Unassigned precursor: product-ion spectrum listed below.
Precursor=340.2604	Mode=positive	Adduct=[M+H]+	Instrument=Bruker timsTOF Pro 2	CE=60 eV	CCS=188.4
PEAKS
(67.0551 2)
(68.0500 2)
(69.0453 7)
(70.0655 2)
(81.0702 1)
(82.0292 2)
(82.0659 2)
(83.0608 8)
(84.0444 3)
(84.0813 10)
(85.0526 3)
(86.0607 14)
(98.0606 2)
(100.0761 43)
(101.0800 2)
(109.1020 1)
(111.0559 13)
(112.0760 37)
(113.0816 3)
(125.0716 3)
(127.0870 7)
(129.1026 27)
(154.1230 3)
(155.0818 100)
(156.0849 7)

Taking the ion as [M+H]+, the neutral mass is 340.2604 - 1.0073 = 339.2531 Da.
My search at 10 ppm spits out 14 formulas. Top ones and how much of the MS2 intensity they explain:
C11H33N9OS +0.7 ppm, 32%
C18H33N3O3 +2.7 ppm, 95%
C13H34ClN7O +5.3 ppm, 33%
C23H33NO -9.1 ppm, 41%
m/z 155.0818 cannot arise from C23H33NO, but from C18H33N3O3 it is readily C7H11N2O2+.
best_formula=C18H33N3O3 ppm_error=+2.7 rdbe=4
Major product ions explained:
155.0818 C7H11N2O2+, loss of C11H23NO
129.1026 C6H13N2O+, loss of C12H21NO2
112.0760 C6H10NO+, loss of C12H24N2O2
111.0559 C5H7N2O+, loss of C13H27NO2
100.0761 C5H10NO+, loss of C13H24N2O2; methylene-morpholinium
86.0607 C4H8NO+, loss of C14H26N2O2
84.0813 C5H10N+, loss of C13H24N2O3
Our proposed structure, CC(C)C1CC(NC(=O)N2CC(N3CCOCC3)CC2C)CCO1, matches the formula C18H33N3O3.
